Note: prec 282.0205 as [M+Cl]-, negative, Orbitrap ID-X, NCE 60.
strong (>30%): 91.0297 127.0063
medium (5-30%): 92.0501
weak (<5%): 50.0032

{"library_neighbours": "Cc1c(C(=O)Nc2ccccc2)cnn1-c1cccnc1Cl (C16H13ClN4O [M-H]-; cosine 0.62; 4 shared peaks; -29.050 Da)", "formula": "C12H10ClN3O", "fragments": "127.0063 C5H4ClN2-, 92.0501 C6H6N-, 91.0297 C5H3N2-", "class": "Organoheterocyclic compounds > Pyridines and derivatives > Halopyridines", "smiles": "O=C(Nc1ccccc1)Nc1ccnc(Cl)c1", "name": "Forchlorfenuron"}
